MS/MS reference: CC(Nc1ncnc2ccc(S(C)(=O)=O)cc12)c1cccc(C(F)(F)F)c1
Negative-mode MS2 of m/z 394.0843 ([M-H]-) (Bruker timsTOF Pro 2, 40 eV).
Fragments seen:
78.9864;3 145.0268;3 194.0158;7 220.0185;11 222.0342;4 280.0707;2 300.0761;56 315.0999;38 316.0704;18 364.0375;100 379.0610;67 394.0855;33
Ion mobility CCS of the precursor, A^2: 191.3
